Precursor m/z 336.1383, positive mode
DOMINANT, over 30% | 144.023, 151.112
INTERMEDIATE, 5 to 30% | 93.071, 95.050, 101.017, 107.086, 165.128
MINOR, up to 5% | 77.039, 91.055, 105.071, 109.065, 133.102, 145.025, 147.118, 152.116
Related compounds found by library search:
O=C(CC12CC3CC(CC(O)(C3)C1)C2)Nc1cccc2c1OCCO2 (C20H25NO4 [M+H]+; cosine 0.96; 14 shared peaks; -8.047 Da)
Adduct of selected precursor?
[M+H]+
Q: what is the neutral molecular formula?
C16H21N3O3S
Determine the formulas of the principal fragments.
151.112 C10H15O+, 144.023 C4H6N3OS+, 101.017 C3H5N2S+
RDBE:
8
Compound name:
2-[2-(3-hydroxyadamantan-1-yl)acetamido]-1,3-thiazole-5-carboxamide
Compound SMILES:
NC(=O)c1cnc(NC(=O)CC23CC4CC(CC(O)(C4)C2)C3)s1
Instrument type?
Bruker timsTOF Pro 2
Collision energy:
40 eV
CCS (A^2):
186.1
